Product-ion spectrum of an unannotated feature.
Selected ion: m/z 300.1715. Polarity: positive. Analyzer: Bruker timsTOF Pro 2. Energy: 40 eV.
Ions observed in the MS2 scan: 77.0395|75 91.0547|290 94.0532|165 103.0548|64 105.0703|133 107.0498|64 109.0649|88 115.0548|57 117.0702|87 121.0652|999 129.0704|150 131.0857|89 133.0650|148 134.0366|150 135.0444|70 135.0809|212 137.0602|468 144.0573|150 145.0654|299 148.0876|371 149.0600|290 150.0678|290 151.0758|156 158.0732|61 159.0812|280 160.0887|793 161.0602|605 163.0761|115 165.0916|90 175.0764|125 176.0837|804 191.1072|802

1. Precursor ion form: [M+H]+
2. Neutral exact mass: 299.1634
3. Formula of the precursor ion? C17H22N3O2+
4. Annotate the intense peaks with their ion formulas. 191.1072 C12H15O2+, 161.0602 C10H9O2+, 160.0887 C9H10N3+, 148.0876 C8H10N3+, 145.0654 C10H9O+, 137.0602 C8H9O2+, 121.0652 C8H9O+, 91.0547 C7H7+
5. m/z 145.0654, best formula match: C10H9O+
6. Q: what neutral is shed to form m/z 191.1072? C5H7N3
7. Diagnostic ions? 91.0547 = benzyl/tropylium
8. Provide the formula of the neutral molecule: C17H21N3O2
9. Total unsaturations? 9
10. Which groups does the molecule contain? methoxy; tertiary amine; benzene ring; pyrrolidine; pyrimidine
11. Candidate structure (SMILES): C1CC(c2cc(OC)ccc2OC)N(Cc2ncccn2)C1
